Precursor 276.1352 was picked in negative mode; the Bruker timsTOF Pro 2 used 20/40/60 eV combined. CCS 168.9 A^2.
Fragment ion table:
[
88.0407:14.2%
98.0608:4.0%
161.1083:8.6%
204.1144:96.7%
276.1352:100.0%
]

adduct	[M-H]-
formula	C14H19N3O3
fragments	204.1144 C11H14N3O-, 161.1083 C10H13N2-, 88.0407 C3H6NO2-
groups	carboxylic acid, amide, pyridine, piperidine
smiles	N1(c2ccccn2)CCCC(C(=O)NCCC(=O)O)C1
